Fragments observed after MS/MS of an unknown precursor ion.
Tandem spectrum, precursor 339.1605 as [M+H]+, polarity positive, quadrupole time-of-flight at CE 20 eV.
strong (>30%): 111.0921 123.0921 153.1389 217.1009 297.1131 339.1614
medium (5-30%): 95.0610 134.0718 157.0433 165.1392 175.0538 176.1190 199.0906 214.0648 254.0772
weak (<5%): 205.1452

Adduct [M+H]+ -> M = 339.1605 - 1.0073 = 338.1532 Da
Of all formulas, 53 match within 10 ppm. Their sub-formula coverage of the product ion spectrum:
C14H22N6O2S +2.2 ppm, 95%
C12H24FN4O4P +3.9 ppm, 88%
C11H20F2N6O4 +5.4 ppm, 88%
C13H26N2O6S +6.1 ppm, 86%
C16H23ClN4O2 +6.7 ppm, 86%
Highest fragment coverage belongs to C14H22N6O2S, which deviates by +2.2 ppm and has RDBE 7.
Fragment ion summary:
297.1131 C11H17N6O2S+, loss of propene (C3H6)
217.1009 C9H17N2O2S+, loss of C5H6N4
157.0433 C6H9N2OS+, loss of C8H14N4O
153.1389 C9H17N2+, loss of C5H6N4O2S
111.0921 C6H11N2+, loss of C8H12N4O2S
Fragment-to-structure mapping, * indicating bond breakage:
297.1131 *n1nnnc1CS(=O)(=O)c1ncc(C(C)C)n1C(C)C
217.1009 *S(=O)(=O)c1ncc(C(C)C)n1C(C)C
153.1389 *c1ncc(C(C)C)n1C(C)C
The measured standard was 5-({[1,5-bis(propan-2-yl)-1H-imidazol-2-yl]sulfonyl}methyl)-1-cyclopropyl-1H-1,2,3,4-tetrazole (C14H22N6O2S), SMILES n1nnn(C2CC2)c1CS(=O)(=O)c1ncc(C(C)C)n1C(C)C.
